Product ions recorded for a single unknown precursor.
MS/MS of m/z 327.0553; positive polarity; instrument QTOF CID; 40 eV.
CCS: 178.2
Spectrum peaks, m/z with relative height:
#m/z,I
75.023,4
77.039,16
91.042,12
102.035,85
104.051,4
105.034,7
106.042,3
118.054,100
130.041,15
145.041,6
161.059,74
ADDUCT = [M+H]+
FRAGMENTS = 145.041 C8H5N2O+, 130.041 C7H4N3+, 118.054 C7H6N2+, 102.035 C7H4N+, 77.039 C6H5+
FORMULA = C15H10N4O3S
GROUPS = aniline nitrogen, nitrile, sulfonamide, benzene ring
SMILES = N#Cc1cccc(S(=O)(=O)Nc2nnc(-c3ccccc3)o2)c1
NAME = 3-cyano-N-(5-phenyl-1,3,4-oxadiazol-2-yl)benzene-1-sulfonamide
